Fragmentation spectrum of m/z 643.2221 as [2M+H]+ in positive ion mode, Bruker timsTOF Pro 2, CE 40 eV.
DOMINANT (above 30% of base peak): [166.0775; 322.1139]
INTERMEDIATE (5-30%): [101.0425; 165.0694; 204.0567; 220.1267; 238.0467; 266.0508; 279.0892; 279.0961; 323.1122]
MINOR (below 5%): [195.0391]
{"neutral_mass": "321.1060", "formula": "C14H16FN5OS", "groups": "amide; thioether; benzene ring; aryl fluoride", "smiles": "C=C(C)CSCC(=O)Nc1cc(-n2nnnc2C)ccc1F"}
